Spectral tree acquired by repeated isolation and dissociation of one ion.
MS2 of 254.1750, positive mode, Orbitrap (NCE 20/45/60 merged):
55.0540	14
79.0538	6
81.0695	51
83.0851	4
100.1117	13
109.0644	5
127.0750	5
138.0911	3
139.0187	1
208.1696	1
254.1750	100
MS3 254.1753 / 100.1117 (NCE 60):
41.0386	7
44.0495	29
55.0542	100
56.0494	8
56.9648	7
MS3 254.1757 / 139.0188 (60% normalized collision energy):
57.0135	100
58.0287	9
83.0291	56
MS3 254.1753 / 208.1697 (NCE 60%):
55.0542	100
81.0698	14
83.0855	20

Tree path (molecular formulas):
C14H24NO3+, minus C8H10O3 gives C6H14N+
C14H24NO3+, minus CH2O2 gives C13H22NO+
1. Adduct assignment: [M+H]+
2. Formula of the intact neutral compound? C14H23NO3
3. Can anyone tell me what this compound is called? (1r,4r)-4-(2,4-dimethylpyrrolidine-1-carbonyl)cyclohexane-1-carboxylic acid
4. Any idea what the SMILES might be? CC1CC(C)N(C(=O)C2CCC(C(=O)O)CC2)C1
